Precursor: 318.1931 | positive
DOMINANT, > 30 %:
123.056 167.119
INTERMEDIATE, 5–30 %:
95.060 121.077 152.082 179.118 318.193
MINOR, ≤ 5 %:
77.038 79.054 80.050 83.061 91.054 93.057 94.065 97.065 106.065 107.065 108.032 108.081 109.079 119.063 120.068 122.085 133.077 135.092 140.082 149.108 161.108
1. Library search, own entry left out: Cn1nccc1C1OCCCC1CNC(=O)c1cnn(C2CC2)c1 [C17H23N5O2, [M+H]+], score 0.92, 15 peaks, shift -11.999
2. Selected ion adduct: [M+H]+
3. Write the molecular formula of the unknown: C16H23N5O2
4. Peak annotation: 179.118 C10H15N2O+, 167.119 C9H15N2O+, 123.056 C6H7N2O+
5. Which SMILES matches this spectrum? CCc1cc(C(=O)NCC2CCCOC2c2ccnn2C)[nH]n1
6. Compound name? 3-ethyl-N-{[(2R,3S)-2-(1-methyl-1H-pyrazol-5-yl)oxan-3-yl]methyl}-1H-pyrazole-5-carboxamide
7. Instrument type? Bruker timsTOF Pro 2
8. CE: 20/40/60 eV combined
9. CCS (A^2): 177.7
